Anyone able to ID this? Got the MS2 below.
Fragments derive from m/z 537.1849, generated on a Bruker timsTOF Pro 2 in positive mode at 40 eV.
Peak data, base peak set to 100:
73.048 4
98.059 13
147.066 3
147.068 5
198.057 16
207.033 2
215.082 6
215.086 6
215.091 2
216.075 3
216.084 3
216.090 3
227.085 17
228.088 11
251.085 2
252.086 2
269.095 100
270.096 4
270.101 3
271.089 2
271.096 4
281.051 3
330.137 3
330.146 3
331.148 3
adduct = [2M+H]+
formula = C12H16N2O3S
groups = lactam, sulfonamide, benzene ring
smiles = Cc1ccc(S(=O)(=O)N2CCNC(=O)CC2)cc1
